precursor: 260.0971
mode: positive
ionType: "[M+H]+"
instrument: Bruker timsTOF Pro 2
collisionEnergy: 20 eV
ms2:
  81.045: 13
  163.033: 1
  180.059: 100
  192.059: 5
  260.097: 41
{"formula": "C12H13N5S", "groups": "thiophene; imidazole; pyrimidine", "smiles": "Cc1nc(NCc2ncc[nH]2)c2c(C)csc2n1"}
